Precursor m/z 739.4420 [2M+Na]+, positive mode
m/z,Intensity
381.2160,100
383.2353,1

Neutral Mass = 358.2256
Formula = C21H30N2O3
Instrument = Bruker timsTOF Pro 2
Collision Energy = 60 eV
Ccs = 286.7
